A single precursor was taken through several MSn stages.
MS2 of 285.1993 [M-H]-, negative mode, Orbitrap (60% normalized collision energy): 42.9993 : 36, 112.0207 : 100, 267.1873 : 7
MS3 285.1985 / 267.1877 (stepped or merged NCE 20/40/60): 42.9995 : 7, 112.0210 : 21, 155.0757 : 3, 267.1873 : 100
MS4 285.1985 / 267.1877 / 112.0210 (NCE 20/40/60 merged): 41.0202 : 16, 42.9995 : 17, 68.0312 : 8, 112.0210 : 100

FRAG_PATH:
C13H26BN2O4-, minus H2O gives C13H24BN2O3-
Q: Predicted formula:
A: C13H27BN2O4
Q: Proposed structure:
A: NC(CCCCB(O)O)(CCN1CCCCC1)C(=O)O
Q: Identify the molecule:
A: Arginase inhibitor 1
